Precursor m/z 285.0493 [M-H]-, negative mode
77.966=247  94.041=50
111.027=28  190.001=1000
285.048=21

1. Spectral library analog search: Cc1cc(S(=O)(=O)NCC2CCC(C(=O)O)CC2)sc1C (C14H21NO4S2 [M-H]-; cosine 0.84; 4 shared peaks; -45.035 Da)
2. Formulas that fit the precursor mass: C10H14N4O2S2 (+2.7 ppm), C15H11FN2OS (-3.6 ppm), C9H10N4O7 (+5.7 ppm), C11H14ClF3O3 (-6.2 ppm), C12H15ClN2O2S (+8.0 ppm); 47 CHNOPSFCl formulas within 10 ppm
3. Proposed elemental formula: C10H14N4O2S2
4. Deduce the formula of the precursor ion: C10H13N4O2S2-
5. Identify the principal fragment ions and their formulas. 190.001 C6H8NO2S2-; 94.041 C4H4N3-; 77.966 NO2S-
6. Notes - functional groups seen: sulfonamide, thiophene
7. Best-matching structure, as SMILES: Cc1cc(S(=O)(=O)NC(C)c2nc[nH]n2)sc1C
8. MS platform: Bruker timsTOF Pro 2
9. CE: 20/40/60 eV combined
10. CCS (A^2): 161.3
